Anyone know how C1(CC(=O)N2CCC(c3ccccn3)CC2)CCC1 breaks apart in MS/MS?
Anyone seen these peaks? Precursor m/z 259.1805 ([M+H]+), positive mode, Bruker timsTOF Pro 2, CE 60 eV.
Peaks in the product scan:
90.047:5[C7H6+] 91.055:12[C7H7+] 92.050:5[C6H6N+] 106.066:10[C7H8N+] 117.058:100[C8H7N+] 118.066:54[C8H8N+] 120.082:8[C8H10N+] 130.066:64[C9H8N+] 131.074:55[C9H9N+] 144.082:17[C10H10N+] 146.097:78[C10H12N+] 161.108:7[C10H13N2+]
